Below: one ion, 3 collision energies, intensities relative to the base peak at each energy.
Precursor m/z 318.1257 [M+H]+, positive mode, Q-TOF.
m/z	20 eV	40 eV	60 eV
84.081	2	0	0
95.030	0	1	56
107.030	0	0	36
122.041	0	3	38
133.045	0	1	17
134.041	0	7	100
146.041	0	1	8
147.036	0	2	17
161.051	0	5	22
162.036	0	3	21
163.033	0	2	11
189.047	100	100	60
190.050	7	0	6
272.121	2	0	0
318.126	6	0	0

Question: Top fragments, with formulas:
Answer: 189.047 C10H6FN2O+; 161.051 C9H6FN2+; 95.030 C6H4F+
Question: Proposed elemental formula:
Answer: C16H16FN3O3
Question: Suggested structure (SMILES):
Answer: O=C(NC(CC1CC1)C(=O)O)c1cnn(-c2ccc(F)cc2)c1
